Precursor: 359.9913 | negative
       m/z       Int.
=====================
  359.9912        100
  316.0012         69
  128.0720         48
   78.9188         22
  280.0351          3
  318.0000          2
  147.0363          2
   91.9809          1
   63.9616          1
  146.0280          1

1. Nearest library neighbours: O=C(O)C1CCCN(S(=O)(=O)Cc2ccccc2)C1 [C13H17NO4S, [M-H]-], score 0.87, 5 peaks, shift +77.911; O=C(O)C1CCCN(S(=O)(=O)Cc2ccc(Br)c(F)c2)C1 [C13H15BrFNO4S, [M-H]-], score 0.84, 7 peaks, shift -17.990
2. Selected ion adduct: [M-H]-
3. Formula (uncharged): C13H16BrNO4S
4. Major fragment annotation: 316.0012 C12H15BrNO2S-, 128.0720 C6H10NO2-, 78.9188 Br-
5. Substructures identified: carboxylic acid; sulfonamide; benzene ring; piperidine; aryl bromide
6. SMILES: OC(=O)C1CCCN(S(=O)(=O)Cc2ccccc2Br)C1
7. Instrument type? Bruker timsTOF Pro 2
8. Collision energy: 20/40/60 eV combined
9. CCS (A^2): 166.0
